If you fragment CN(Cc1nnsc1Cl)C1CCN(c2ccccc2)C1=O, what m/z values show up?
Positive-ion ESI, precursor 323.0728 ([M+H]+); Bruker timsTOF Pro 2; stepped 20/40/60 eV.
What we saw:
mz,intensity
78.9411,22
104.0497,20
104.9563,88
106.0655,100
140.0533,27
160.0761,26
187.1235,47
189.1028,76
190.0206,23
203.1184,53
259.0903,40
323.0735,23
Collision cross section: 171.1
